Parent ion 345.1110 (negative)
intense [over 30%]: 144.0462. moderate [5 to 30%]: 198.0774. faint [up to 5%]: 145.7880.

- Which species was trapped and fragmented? [M-H]-
- Formulas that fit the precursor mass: C18H14N6O2 (+1.3 ppm), C8H20F2N8OS2 (+3.8 ppm), C13H20FN4O4P (-6.8 ppm); 88 CHNOPSFCl formulas within 10 ppm
- Identify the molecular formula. C18H14N6O2
- Interpreted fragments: 144.0462 C9H6NO-
- Rings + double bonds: 15
- What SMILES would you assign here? Cn1nnnc1-c1cccc(NC(=O)c2cc(-c3ccccc3)on2)c1
- Which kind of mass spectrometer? Bruker timsTOF Pro 2
- Which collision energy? 20 eV
- Collision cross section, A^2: 190.4
